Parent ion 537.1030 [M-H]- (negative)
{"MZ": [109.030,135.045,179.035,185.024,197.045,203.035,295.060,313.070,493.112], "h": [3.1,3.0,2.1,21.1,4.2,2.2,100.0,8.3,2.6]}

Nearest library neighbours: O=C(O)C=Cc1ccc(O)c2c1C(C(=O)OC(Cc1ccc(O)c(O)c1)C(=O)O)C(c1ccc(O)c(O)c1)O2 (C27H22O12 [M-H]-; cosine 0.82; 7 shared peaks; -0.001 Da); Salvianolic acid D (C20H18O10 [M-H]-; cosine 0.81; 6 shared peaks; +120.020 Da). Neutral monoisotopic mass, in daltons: 538.1111. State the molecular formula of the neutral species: C27H22O12. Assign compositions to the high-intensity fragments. 313.070 C17H13O6-, 295.060 C17H11O5-, 197.045 C9H9O5-, 185.024 C11H5O3-, 109.030 C6H5O2-. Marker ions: 179.035 = caffeate. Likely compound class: Phenylpropanoids and polyketides > 2-arylbenzofuran flavonoids. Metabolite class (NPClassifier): Shikimates and Phenylpropanoids > Lignans > Neolignans. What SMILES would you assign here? O=C(C=Cc1ccc(O)c2c1C(C(=O)O)C(c1ccc(O)c(O)c1)O2)OC(Cc1ccc(O)c(O)c1)C(=O)O. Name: Lithospermic acid. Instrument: Orbitrap ID-X. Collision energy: NCE 20.
